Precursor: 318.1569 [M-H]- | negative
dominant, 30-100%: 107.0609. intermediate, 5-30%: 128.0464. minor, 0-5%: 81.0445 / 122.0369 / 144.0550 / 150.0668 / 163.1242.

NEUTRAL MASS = 319.1644
FORMULA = C15H21N5O3
FRAGMENTS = 163.1242 C10H15N2-; 144.0550 C8H6N3-; 128.0464 C4H6N3O2-; 122.0369 C5H4N3O-; 107.0609 C6H7N2-
RDBE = 8
SMILES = CCC(C)n1ncc(C(=O)N(C)Cc2noc(O)n2)c1C1CC1
INSTRUMENT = Bruker timsTOF Pro 2
COLLISION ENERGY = 60 eV
CCS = 186.7
